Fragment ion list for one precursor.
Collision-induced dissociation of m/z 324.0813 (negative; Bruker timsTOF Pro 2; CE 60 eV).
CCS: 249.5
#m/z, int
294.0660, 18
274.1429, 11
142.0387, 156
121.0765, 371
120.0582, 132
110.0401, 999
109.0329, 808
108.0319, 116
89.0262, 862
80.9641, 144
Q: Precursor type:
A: [M-H]-
Q: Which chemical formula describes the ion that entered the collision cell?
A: C14H15FN3O3S-
Q: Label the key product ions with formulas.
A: 121.0765 C7H9N2-
Q: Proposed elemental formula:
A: C14H16FN3O3S
Q: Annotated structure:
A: O=S(=O)(Nc1c(F)cccc1CO)c1cn2c(n1)CCCC2
